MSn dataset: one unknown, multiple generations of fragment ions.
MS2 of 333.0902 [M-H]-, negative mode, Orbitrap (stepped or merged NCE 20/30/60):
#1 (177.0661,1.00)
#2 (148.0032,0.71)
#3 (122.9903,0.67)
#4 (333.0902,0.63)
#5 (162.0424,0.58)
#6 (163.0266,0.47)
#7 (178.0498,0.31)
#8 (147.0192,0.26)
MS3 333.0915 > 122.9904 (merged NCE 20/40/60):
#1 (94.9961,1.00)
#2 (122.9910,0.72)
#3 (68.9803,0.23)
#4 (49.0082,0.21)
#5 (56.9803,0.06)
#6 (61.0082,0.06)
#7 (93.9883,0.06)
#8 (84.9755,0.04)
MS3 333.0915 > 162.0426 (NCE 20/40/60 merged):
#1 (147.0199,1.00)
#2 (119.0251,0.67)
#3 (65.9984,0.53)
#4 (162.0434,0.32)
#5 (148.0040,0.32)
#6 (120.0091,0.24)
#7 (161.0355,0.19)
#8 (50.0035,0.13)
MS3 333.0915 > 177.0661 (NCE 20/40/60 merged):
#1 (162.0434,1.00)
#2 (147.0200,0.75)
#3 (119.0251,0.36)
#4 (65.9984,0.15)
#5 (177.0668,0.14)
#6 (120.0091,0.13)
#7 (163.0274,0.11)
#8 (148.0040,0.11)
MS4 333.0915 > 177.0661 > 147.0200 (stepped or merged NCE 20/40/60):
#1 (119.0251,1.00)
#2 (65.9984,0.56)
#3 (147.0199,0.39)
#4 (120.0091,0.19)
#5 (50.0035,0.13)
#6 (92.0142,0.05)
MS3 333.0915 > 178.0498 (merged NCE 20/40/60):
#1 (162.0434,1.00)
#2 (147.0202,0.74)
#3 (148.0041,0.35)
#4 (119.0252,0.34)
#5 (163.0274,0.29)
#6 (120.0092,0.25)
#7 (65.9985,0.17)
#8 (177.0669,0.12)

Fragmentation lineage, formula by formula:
C16H17N2O4S- -(C10H14N2O3)-> C6H3OS-
C16H17N2O4S- -(C7H8O2S)-> C9H9N2O2- -(C2H6)-> C7H3N2O2-
C16H17N2O4S- -(C7H9NOS)-> C9H8NO3-
1. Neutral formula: C16H18N2O4S
2. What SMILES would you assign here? COc1cc(OC)c(OC)cc1C=NNC(=O)Cc1cccs1
